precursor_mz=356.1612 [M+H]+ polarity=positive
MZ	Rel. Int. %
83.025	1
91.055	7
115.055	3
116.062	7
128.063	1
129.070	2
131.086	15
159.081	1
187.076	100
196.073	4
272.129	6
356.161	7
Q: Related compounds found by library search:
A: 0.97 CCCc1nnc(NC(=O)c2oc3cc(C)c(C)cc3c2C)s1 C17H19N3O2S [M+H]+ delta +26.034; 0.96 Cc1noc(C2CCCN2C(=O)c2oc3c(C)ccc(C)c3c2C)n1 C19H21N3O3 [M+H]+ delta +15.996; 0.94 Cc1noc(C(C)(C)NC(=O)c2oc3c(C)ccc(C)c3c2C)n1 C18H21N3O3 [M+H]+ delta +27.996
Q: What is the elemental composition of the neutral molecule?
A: C19H21N3O4
Q: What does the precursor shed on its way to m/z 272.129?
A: C3H4N2O
Q: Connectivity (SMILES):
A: Cc1noc(C2CC(O)CN2C(=O)c2oc3c(C)ccc(C)c3c2C)n1
Q: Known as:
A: (3R,5R)-5-(3-methyl-1,2,4-oxadiazol-5-yl)-1-(3,4,7-trimethyl-1-benzofuran-2-carbonyl)pyrrolidin-3-ol
Q: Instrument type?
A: Bruker timsTOF Pro 2
Q: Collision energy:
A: stepped 20/40/60 eV
Q: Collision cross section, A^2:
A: 183.9
